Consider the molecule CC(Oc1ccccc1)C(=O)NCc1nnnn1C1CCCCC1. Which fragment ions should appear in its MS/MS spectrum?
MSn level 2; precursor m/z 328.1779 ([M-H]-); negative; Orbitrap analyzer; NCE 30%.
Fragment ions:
<peaks>
41.9983[4]
42.0095[8]
93.0345[30]
123.0927[100]
152.0579[2]
191.1189[3]
234.1364[4]
256.1571[9]
285.1614[17]
</peaks>
